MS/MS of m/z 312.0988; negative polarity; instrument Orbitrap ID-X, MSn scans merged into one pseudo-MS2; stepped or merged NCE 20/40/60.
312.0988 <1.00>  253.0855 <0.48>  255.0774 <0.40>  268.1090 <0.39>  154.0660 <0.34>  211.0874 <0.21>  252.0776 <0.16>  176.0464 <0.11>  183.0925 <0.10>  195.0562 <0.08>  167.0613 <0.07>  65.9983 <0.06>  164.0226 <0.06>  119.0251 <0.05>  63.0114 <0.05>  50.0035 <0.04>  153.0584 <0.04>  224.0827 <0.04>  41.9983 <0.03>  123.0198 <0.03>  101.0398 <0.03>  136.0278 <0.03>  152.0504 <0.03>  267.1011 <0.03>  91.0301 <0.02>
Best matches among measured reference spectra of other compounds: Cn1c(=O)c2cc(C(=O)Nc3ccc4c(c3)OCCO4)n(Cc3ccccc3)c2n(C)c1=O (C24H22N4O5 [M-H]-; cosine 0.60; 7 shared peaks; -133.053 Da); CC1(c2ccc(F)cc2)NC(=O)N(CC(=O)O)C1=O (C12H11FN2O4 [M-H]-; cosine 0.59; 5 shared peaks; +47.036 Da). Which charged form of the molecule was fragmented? [M-H]-. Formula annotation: C16H15N3O4. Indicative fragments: 41.9983 = cyanate. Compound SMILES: O=c1n(C)c(=O)c2c(=O)c(Cc3ccccc3)c(O)[nH]c2n1C.
